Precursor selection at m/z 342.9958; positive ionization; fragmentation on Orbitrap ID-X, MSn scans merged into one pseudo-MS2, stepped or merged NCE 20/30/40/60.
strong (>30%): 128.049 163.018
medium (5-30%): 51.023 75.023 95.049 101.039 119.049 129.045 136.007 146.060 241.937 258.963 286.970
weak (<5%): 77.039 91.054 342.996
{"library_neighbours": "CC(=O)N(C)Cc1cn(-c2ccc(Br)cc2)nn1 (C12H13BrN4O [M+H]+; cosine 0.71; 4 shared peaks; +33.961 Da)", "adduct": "[M+H]+", "formula": "C12H12BrClN4O", "fragments": "286.970 C9H9BrClN4+, 77.039 C6H5+, 75.023 C6H3+", "diagnostic_ions": "77.039 = phenyl", "rdbe": "8", "groups": "amide; benzene ring; aryl chloride; aryl bromide", "smiles": "CCC(=O)NCc1cn(-c2ccc(Br)cc2Cl)nn1"}
